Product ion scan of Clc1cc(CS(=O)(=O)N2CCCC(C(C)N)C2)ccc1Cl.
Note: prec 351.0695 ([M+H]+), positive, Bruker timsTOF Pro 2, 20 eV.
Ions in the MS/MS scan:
96.081/10% C6H10N+; 112.113/6% C7H14N+; 114.038/13% C5H8NS+; 116.053/6% C5H10NS+; 157.080/36% C7H13N2S+; 158.064/13% C7H12NOS+; 158.977/56% C7H5Cl2+; 202.019/14%; 270.082/73%; 287.108/11%; 351.070/100% C14H21Cl2N2O2S+
Collision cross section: 178.9
